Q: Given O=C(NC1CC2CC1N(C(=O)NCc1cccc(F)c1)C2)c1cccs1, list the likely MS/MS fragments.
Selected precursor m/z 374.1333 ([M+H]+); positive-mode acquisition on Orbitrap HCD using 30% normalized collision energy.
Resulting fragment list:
96.0805=0.53
109.0446=0.03
110.9897=0.19
128.0162=0.17
139.0864=0.02
247.1239=0.18
249.0689=1.00
374.1333=0.06
